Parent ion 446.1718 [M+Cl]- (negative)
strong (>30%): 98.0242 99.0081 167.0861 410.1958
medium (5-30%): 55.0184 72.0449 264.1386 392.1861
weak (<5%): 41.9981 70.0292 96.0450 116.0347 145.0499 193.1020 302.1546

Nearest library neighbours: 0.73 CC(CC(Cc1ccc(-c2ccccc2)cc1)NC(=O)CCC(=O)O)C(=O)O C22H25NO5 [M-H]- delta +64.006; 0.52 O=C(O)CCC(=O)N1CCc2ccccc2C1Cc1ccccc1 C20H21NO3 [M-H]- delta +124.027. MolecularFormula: C24H29NO5. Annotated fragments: 410.1958 C24H28NO5-, 392.1861 C24H26NO4-, 264.1386 C18H18NO-, 167.0861 C13H11-, 99.0081 C4H3O3-, 98.0242 C4H4NO2-, 72.0449 C3H6NO-, 55.0184 C3H3O-. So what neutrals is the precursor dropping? ClH (hydrogen chloride) to 410.1958. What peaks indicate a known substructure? 41.9981 = cyanate. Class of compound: Biphenyls and derivatives. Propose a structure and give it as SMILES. CCOC(=O)C(C)CC(Cc1ccc(-c2ccccc2)cc1)NC(=O)CCC(=O)O. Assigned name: Sacubitril. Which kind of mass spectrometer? Orbitrap ID-X. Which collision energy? merged NCE 20/30/60.
